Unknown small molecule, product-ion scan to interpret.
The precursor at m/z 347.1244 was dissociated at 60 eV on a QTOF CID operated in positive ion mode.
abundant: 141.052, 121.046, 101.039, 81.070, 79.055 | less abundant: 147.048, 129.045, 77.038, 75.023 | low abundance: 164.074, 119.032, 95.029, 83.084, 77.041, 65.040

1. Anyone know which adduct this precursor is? [M+H]+
2. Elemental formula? C15H20F2N2O3S
3. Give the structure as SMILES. C(=O)(NCCc1c(F)cccc1F)NCC1CCS(=O)(=O)CC1
